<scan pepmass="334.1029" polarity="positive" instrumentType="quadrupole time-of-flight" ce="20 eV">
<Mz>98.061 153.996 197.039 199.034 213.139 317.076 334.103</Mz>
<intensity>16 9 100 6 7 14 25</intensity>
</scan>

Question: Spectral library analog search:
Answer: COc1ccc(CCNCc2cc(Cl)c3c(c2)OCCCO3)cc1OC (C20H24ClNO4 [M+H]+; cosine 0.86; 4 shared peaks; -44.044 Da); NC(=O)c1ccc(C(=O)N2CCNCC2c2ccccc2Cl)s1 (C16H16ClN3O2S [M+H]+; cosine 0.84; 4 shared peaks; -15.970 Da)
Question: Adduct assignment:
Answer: [M+H]+
Question: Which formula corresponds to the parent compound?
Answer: C16H16FN3O2S
Question: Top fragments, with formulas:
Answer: 317.076 C16H14FN2O2S+, 153.996 C6H4NO2S+, 98.061 C5H8NO+
Question: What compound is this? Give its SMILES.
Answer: NC(=O)c1ccc(C(=O)N2CCNCC2c2cccc(F)c2)s1
